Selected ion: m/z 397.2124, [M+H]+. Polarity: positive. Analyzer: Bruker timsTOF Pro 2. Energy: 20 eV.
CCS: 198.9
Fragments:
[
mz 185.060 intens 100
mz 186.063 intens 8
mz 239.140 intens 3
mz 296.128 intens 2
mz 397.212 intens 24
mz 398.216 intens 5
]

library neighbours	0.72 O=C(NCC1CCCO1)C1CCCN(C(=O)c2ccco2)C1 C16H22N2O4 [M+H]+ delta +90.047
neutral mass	396.2049
formula	C23H28N2O4
fragments	239.140 C12H19N2O3+, 185.060 C12H9O2+
groups	amide, methoxy, benzene ring, piperidine, morpholine
smiles	COc1ccc(C(=O)N2CCCC(C(=O)N3CCOC(C)C3)C2)c2ccccc12
name	4-[1-(4-methoxynaphthalene-1-carbonyl)piperidine-3-carbonyl]-2-methylmorpholine
